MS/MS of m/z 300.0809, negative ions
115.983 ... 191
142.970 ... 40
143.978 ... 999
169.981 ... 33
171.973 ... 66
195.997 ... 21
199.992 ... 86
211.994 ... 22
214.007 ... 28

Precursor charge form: [M-H]-
Exact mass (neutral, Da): 301.0881
Which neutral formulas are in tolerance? C14H17ClFNO3 (+0.3 ppm), C8H15N9S2 (-3.3 ppm), C10H10F3N7O (-5.7 ppm), C11H11N9S (+7.9 ppm); 44 CHNOPSFCl formulas within 10 ppm
Neutral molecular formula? C14H17ClFNO3
Annotation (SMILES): O(C)C1CN(C(=O)c2cc(F)c(O)c(Cl)c2)CCC1C
What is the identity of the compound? 2-chloro-6-fluoro-4-(3-methoxy-4-methylpiperidine-1-carbonyl)phenol
Instrument: Bruker timsTOF Pro 2
CE: 60 eV
CCS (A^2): 181.0
